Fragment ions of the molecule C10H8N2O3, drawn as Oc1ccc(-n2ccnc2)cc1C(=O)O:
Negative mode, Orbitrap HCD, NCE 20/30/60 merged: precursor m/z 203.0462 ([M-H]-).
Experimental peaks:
strong (over 30%): 118.030, 159.056 [C9H7N2O-], 203.045 [C10H7N2O3-]
medium (5 to 30%): 131.037, 132.045, 158.048 [C9H6N2O-]
weak (up to 5%): 67.030 [C3H3N2-]
